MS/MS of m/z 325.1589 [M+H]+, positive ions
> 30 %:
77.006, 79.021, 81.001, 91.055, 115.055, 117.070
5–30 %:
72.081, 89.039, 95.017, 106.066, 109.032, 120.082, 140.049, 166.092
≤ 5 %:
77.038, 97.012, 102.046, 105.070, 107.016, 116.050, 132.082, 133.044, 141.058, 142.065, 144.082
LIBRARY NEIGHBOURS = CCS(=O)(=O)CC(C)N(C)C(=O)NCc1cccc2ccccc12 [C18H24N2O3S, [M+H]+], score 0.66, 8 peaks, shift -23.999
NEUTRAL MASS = 324.1508
FORMULA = C16H24N2O3S
FRAGMENTS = 115.055 C9H7+; 81.001 CH5O2S+; 77.006 C2H5OS+
DIAGNOSTIC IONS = 91.055 = benzyl/tropylium
SMILES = CCS(=O)(=O)CC(C)N(C)C(=O)NC1CC1c1ccccc1
INSTRUMENT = Bruker timsTOF Pro 2
COLLISION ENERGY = 60 eV
CCS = 177.8
